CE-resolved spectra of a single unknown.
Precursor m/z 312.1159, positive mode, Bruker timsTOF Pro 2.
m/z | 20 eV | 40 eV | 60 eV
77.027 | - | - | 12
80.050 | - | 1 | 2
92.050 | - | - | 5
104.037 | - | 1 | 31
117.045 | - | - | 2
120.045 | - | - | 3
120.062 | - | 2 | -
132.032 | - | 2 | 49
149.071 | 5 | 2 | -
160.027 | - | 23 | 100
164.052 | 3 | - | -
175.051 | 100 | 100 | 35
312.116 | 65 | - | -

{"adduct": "[M+H]+", "formula": "C14H15F2N3O3", "smiles": "COc1cccn2ncc(C(=O)N3CC(O)CC(F)(F)C3)c12"}
